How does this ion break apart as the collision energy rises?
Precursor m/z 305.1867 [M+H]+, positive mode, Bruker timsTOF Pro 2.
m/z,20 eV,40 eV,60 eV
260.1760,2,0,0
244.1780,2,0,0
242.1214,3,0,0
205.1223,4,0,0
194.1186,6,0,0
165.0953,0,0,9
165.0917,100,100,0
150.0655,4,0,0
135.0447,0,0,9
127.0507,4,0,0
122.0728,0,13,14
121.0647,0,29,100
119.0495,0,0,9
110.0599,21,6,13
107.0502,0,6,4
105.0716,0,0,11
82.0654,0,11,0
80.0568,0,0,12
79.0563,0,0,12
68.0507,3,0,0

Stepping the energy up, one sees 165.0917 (C10H13O2+) lose its lead to 121.0647 (C8H9O+).
{"formula": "C17H24N2O3", "smiles": "COc1cc(C)c(CN(C)Cc2c(C)noc2C)cc1OC"}
